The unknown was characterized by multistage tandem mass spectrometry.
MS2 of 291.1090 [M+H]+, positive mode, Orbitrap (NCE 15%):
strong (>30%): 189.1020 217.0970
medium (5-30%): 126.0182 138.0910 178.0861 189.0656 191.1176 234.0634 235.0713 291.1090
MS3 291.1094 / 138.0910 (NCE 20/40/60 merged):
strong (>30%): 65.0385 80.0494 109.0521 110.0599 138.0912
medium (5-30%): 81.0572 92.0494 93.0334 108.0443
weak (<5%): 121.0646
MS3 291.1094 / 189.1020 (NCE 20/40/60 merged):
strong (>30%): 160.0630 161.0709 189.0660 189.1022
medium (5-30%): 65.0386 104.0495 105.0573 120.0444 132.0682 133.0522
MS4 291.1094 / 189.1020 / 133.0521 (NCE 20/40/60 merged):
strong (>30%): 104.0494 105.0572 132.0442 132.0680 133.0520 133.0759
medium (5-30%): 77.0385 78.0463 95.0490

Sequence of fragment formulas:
C13H15N4O4+, minus C5H3N3O3 gives C8H12NO+
Candidate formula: C13H14N4O4. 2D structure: CCOc1ccccc1NC(=O)c1cn(CC(=O)O)nn1.
